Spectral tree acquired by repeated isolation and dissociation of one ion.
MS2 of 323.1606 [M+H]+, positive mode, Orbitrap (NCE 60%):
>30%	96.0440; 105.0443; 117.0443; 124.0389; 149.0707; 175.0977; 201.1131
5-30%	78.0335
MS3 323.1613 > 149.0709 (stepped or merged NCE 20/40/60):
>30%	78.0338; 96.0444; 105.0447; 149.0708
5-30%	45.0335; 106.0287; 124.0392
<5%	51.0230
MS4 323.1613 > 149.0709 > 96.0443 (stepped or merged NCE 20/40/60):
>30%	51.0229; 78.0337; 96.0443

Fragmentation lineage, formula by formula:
C17H19N6O+ -(C9H10N4)-> C8H9N2O+ -(C3H3N)-> C5H6NO+
Top-ranked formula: C17H18N6O
Predicted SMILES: Cc1nc(NCCNC(=O)c2ccccn2)cc(-n2cccc2)n1
